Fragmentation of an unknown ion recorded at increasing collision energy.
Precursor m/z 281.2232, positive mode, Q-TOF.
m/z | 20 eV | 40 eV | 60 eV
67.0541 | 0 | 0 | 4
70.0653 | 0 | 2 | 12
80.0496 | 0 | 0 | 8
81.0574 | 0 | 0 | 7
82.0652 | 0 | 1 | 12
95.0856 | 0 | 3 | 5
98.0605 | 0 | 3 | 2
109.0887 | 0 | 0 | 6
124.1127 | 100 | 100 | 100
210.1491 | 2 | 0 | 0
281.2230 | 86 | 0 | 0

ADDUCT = [M+H]+
FORMULA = C16H28N2O2
SMILES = O=C(NC1CCCC(CO)C1)C(C1CC1)N1CCCC1
